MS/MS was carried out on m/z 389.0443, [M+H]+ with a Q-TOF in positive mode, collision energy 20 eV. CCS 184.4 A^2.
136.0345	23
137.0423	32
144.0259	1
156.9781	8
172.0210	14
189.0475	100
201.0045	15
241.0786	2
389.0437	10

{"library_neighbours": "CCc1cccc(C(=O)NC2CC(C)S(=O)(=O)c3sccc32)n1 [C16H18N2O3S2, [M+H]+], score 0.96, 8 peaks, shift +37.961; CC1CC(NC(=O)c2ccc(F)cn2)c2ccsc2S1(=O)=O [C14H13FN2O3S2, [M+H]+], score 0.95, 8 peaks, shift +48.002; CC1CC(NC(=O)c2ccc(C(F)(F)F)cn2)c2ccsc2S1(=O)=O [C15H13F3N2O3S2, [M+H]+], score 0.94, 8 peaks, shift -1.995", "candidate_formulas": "C10H18ClN4O6PS (-0.8 ppm), C15H14F2N2O4S2 (+1.9 ppm), C10H16ClF3O10 (-3.6 ppm), C12H6FN10O3P (+6.2 ppm), C13H8N8O5S (+8.2 ppm); 236 CHNOPSFCl formulas within 10 ppm", "formula": "C15H14F2N2O4S2", "fragments": "189.0475 C7H7F2N2O2+; 156.9781 C6H5OS2+; 137.0423 C8H9S+; 136.0345 C8H8S+", "smiles": "CC1CC(NC(=O)c2ccc(OC(F)F)cn2)c2ccsc2S1(=O)=O"}
